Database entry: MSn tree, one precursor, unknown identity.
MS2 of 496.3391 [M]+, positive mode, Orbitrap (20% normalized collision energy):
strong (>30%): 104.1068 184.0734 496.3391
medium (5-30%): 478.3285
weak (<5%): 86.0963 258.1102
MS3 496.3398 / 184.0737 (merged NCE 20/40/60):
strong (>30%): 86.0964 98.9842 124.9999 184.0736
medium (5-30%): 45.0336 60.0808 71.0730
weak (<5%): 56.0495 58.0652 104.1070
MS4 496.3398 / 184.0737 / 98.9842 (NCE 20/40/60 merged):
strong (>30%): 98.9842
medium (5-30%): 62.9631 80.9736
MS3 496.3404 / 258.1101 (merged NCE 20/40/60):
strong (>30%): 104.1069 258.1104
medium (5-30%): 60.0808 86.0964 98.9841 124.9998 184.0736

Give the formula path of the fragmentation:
C24H51NO7P+, minus C19H36O3 gives C5H15NO4P+, minus C5H11N gives H4O4P+
C24H51NO7P+, minus C16H30O gives C8H21NO6P+
- Anyone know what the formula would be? C24H51NO7P+
- Name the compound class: Glycerophosphocholines
- Enter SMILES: C(COP(=O)(O)OCC(O)COC(=O)CCCCCCCCCCCCCCC)[N+](C)(C)C
